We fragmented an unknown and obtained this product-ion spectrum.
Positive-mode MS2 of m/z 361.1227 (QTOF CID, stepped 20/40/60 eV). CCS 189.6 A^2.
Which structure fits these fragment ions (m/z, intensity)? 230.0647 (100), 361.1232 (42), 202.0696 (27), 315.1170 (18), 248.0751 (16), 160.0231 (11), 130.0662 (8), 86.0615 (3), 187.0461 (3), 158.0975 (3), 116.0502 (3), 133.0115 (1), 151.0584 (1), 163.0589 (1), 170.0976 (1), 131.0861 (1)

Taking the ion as [M+H]+, the neutral mass is 361.1227 - 1.0073 = 360.1154 Da.
We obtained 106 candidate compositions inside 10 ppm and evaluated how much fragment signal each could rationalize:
C16H14F2N6O2 +2.2 ppm, 100%
C14H19F2N4O3P -2.4 ppm, 100%
C18H20N2O4S +2.9 ppm, 100%
C16H17FN6OS -4.0 ppm, 100%
Product-ion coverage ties C18H20N2O4S with C16H14F2N6O2; formula assigned as C18H20N2O4S (+2.9 ppm, RDBE 10).
With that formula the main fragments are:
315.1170 C17H19N2O2S+, loss of formic acid (or H2O + CO) (CH2O2)
230.0647 C13H12NOS+, loss of C5H9NO3
202.0696 C12H12NS+, loss of C6H9NO4
187.0461 C11H9NS+, loss of C7H12NO4
160.0231 C9H6NS+, loss of C9H15NO4
86.0615 C4H8NO+, loss of C14H13NO3S
Fragment-to-structure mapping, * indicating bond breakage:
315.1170 *C1COCCN1C(=O)c1csc(-c2ccc(C(C)C)cc2)n1
230.0647 *C(=O)c1csc(-c2ccc(C(C)C)cc2)n1
202.0696 *c1csc(-c2ccc(C(C)C)cc2)n1
160.0231 *c1ccc(-c2nc(*)cs2)cc1
Final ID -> CC(C)c1ccc(-c2nc(C(=O)N3CCOCC3C(=O)O)cs2)cc1 | C18H20N2O4S
